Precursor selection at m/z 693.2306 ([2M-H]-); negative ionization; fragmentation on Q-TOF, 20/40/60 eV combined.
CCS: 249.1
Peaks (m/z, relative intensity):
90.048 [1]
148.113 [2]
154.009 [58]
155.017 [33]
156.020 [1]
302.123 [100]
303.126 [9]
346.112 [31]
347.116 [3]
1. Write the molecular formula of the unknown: C18H21NO4S
2. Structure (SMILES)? CC(C)c1ccc(N(C)S(=O)(=O)c2cccc(CC(=O)O)c2)cc1
3. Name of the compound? 2-(3-{methyl[4-(propan-2-yl)phenyl]sulfamoyl}phenyl)acetic acid
